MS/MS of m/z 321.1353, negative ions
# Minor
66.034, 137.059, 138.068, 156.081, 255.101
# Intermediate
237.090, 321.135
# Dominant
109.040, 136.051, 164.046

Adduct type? [M-H]-. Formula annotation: C18H18N4O2. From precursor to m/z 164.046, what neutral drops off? C11H11N. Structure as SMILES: Cc1cc(=O)[nH]c(CNC(=O)c2ccc(Cn3cccc3)cc2)n1. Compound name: N-[(4-methyl-6-oxo-1,6-dihydropyrimidin-2-yl)methyl]-4-[(1H-pyrrol-1-yl)methyl]benzamide. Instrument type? Bruker timsTOF Pro 2. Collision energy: 40 eV. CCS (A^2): 202.2.
